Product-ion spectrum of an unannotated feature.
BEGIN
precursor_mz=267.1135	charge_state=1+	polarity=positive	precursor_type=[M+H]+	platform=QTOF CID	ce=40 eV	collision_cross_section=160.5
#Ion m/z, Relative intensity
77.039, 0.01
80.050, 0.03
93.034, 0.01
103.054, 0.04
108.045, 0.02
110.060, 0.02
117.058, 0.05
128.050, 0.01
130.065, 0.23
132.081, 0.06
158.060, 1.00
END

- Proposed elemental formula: C16H14N2O2
- Putative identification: N-(2-hydroxyphenyl)-2-methyl-1H-indole-3-carboxamide
- Report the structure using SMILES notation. Cc1[nH]c2ccccc2c1C(=O)Nc1ccccc1O
